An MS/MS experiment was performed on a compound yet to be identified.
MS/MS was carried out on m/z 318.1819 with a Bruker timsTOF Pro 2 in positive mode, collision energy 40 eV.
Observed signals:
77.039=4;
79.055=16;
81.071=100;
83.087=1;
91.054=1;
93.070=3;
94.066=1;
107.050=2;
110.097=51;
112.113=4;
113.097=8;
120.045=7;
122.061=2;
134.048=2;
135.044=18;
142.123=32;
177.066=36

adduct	[M+H]+
formula	C17H23N3O3
smiles	COc1ccccc1-c1nnc(CNC2CCCCC2OC)o1
